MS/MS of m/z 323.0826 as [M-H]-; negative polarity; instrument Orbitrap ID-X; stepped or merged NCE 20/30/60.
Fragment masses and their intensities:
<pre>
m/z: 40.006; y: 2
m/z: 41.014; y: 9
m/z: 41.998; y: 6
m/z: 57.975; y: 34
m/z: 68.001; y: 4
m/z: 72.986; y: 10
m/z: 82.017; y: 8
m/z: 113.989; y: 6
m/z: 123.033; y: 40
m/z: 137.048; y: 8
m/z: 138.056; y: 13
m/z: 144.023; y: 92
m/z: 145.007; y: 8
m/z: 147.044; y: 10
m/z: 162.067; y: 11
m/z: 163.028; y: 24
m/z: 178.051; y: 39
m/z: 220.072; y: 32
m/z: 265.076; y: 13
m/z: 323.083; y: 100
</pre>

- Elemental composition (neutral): C13H16N4O4S
- Structure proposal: c1c(OC)c(=O)cc(C)n1CC(=O)Nc1nnc(COC)s1
